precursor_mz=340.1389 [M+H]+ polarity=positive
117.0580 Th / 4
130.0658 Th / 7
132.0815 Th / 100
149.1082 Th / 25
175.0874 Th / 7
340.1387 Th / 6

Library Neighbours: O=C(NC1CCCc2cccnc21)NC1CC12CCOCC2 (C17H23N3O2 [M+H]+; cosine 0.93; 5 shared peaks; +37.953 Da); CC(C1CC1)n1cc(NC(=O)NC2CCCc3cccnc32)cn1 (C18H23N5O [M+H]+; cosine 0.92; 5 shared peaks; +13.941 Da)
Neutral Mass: 339.1307
Candidate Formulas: C11H22ClN5O5 (+2.0 ppm), C15H16F3N5O (+2.7 ppm), C12H17N7O5 (+7.4 ppm); 48 CHNOPSFCl formulas within 10 ppm
Formula: C15H16F3N5O
Fragments: 175.0874 C10H11N2O+
Smiles: Cn1cc(NC(=O)NC(c2ccccn2)C2CC2)c(C(F)(F)F)n1
Instrument: Bruker timsTOF Pro 2
Collision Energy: 20 eV
Ccs: 171.9
